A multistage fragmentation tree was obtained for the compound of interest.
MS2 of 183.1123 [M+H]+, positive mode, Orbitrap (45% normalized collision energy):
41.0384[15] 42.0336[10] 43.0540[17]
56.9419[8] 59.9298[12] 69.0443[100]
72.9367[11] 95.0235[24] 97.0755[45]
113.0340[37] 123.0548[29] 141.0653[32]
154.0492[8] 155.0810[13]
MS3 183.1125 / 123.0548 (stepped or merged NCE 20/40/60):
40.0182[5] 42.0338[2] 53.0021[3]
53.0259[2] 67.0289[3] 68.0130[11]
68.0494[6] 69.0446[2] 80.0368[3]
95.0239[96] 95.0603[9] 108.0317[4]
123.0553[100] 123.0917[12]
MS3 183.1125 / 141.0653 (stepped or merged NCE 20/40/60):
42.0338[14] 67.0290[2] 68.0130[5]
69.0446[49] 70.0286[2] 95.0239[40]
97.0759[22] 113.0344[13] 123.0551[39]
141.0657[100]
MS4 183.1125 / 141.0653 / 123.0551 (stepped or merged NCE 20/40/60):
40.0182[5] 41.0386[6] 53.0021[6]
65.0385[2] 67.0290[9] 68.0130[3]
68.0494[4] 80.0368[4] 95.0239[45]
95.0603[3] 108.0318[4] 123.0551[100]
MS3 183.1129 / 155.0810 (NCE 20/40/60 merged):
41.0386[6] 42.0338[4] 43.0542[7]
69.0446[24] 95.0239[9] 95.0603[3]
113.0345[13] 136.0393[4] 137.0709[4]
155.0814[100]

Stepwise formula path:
C9H15N2O2+, minus C3H8O gives C6H7N2O+
C9H15N2O2+, minus C3H6 gives C6H9N2O2+, minus H2O gives C6H7N2O+
C9H15N2O2+, minus C2H4 gives C7H11N2O2+
Formula: C9H14N2O2
Smiles: CCn1cc(C(=O)O)c(C(C)C)n1
